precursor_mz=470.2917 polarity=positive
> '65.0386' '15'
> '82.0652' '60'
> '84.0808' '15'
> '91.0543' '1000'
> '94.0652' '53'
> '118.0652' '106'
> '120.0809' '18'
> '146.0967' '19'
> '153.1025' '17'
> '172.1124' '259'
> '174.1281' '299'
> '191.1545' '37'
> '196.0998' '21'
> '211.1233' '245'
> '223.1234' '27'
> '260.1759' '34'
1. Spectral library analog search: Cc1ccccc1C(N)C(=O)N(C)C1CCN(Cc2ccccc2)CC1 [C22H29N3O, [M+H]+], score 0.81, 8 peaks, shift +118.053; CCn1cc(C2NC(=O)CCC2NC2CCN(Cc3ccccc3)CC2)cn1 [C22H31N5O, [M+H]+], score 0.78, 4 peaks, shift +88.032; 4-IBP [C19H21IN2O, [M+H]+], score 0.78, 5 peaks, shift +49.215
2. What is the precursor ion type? [M+H]+
3. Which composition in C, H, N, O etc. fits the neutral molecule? C29H35N5O
4. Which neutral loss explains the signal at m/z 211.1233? C15H21N3O
5. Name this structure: N-(1-BENZYLPIPERIDIN-4-YL)-2-{4-[1-(4-METHYLPHENYL)-1H-PYRAZOL-4-YL]-1,2,3,6-TETRAHYDROPYRIDIN-1-YL}ACETAMIDE
6. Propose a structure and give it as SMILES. Cc1ccc(-n2cc(C3=CCN(CC(=O)NC4CCN(Cc5ccccc5)CC4)CC3)cn2)cc1
7. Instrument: Orbitrap ID-X
8. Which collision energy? 60% (normalized)
